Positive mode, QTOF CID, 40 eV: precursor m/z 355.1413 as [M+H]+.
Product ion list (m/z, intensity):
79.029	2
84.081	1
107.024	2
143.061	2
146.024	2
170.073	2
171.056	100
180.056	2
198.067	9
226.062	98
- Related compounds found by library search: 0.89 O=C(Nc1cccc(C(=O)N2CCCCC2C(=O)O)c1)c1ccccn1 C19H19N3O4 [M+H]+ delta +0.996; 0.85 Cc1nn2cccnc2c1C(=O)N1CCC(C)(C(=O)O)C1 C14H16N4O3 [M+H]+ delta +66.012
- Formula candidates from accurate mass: C18H18N4O4 (+3.4 ppm), C13H24F2N4OS2 (-5.5 ppm), C15H28ClFN2S2 (-7.4 ppm); 76 CHNOPSFCl formulas within 10 ppm
- Which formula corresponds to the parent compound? C18H18N4O4
- Canonical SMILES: C1CCCC(C(=O)O)N1C(=O)c1cccc(NC(=O)c2cnccn2)c1
